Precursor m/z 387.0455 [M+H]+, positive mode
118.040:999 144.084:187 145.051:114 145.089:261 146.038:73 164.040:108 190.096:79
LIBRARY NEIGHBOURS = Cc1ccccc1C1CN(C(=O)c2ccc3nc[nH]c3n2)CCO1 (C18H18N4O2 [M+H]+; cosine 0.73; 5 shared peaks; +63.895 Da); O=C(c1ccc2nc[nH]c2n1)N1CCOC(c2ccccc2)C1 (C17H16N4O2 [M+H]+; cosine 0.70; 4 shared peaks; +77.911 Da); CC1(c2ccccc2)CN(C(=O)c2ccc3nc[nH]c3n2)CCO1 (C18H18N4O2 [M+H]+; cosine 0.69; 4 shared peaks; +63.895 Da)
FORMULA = C17H15BrN4O2
PRECURSOR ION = C17H16BrN4O2+
SMILES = O=C(c1ccc2[nH]cnc2n1)N1CCOC(c2ccc(Br)cc2)C1
INSTRUMENT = Bruker timsTOF Pro 2
COLLISION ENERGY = 40 eV
CCS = 185.4
